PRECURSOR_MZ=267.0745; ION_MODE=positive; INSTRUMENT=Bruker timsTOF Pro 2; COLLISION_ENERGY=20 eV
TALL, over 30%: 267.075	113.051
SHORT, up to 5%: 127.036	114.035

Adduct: [M+H]+
Neutral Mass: 266.0667
Candidate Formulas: C13H9F3N2O (+2.0 ppm), C10H10F4N2O2 (-2.3 ppm), C11H14N4S2 (+4.6 ppm), C15H10N2O3 (-7.2 ppm), C10H18O4S2 (+9.7 ppm); 32 CHNOPSFCl formulas within 10 ppm
Formula: C13H9F3N2O
Fragments: 113.051 C5H6FN2+
Groups: amide; benzene ring; pyridine; aryl fluoride
Smiles: O=C(Cc1ccc(F)c(F)c1)Nc1ccncc1F
